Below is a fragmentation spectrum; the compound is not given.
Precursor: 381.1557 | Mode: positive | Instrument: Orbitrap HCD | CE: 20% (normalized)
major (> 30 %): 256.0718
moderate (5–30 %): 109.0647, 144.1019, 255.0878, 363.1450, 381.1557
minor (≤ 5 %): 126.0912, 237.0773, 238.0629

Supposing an [M+H]+ ion, M works out to 381.1557 - 1.0073 = 380.1484 Da.
54 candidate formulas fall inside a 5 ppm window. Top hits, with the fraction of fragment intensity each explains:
C20H20N4O4 -0.1 ppm, 100%
C11H22FN8O4P -0.4 ppm, 100%
C10H18F2N10O4 +1.0 ppm, 100%
Tied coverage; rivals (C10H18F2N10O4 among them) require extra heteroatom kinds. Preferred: C20H20N4O4, -0.1 ppm, RDBE 13.
Fragment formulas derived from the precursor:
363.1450 C20H19N4O3+, loss of water (H2O)
255.0878 C13H11N4O2+, loss of C7H10O2
237.0773 C13H9N4O+, loss of C7H12O3
144.1019 C7H14NO2+, loss of C13H7N3O2
109.0647 C7H9O+, loss of C13H12N4O3
Possible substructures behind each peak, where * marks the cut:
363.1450 *C(=O)C1CCCCC1NC(=O)c1c[nH]n2c(=O)cc(-c3ccccc3)nc12
255.0878 *NC(=O)c1c[nH]n2c(=O)cc(-c3ccccc3)nc12
144.1019 *NC1CCCCC1C(=O)O
109.0647 *C(=O)C1CCCCC1*
Identified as O=C(NC1CCCCC1C(=O)O)c1c[nH]n2c(=O)cc(-c3ccccc3)nc12 (molecular formula C20H20N4O4).
